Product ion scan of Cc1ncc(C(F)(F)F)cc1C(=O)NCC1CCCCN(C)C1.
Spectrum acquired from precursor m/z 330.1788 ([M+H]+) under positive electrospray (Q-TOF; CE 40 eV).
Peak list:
95.0861 114 C7H11+
112.1128 26 C7H14N+
124.1130 79 C8H14N+
126.1284 394 C8H16N+
140.0315 28
160.0378 494 C7H5F3N+
188.0324 999 C8H5F3NO+
190.0485 28 C8H7F3NO+
205.0593 21 C8H8F3N2O+
330.1803 170 C16H23F3N3O+
Collision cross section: 178.8
